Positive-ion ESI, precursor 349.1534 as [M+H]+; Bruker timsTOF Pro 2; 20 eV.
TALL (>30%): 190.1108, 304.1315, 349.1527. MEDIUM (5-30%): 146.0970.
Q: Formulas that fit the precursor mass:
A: C18H24ClF3O (-1.9 ppm), C19H19F3N2O (+3.4 ppm), C13H22ClFN6O2 (-4.5 ppm), C9H17F5N8O (+4.5 ppm), C12H25FO10 (+8.5 ppm); 65 CHNOPSFCl formulas within 10 ppm
Q: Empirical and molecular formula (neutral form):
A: C19H19F3N2O
Q: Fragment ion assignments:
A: 304.1315 C18H17F3N+; 190.1108 C11H14N2O+; 146.0970 C10H12N+
Q: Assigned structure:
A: NC(=O)C1CC(C)N(Cc2ccccc2C(F)(F)F)c2ccccc21
